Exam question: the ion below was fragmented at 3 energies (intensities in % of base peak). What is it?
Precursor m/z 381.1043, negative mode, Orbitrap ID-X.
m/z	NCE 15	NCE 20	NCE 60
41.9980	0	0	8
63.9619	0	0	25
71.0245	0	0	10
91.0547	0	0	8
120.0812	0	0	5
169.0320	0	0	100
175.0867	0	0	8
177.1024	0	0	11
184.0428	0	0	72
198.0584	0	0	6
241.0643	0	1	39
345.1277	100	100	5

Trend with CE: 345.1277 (C18H21N2O3S-) dominant early, 169.0320 (C8H9O2S-) dominant late.
adduct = [M+Cl]-
fragments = 345.1277 C18H21N2O3S-; 184.0428 C8H10NO2S-; 177.1024 C10H13N2O-; 169.0320 C8H9O2S-; 63.9619 O2S-
formula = C18H22N2O3S
smiles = Cc1ccc(C)c(S(=O)(=O)NCC(=O)NCCc2ccccc2)c1
name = 2-(2,5-dimethylphenylsulfonamido)-N-phenethylacetamide
